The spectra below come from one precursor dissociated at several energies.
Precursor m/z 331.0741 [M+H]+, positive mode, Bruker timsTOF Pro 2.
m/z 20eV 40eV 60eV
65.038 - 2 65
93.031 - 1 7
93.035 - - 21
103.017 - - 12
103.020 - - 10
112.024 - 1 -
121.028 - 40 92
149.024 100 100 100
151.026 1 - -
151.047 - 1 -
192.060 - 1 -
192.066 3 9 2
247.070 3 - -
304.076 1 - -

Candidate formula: C16H14N2O4S. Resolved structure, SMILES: OC(=O)c1ccc(C(=O)N2CCNC(=O)C2c2cccs2)cc1. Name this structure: 4-[3-oxo-2-(thiophen-2-yl)piperazine-1-carbonyl]benzoic acid.
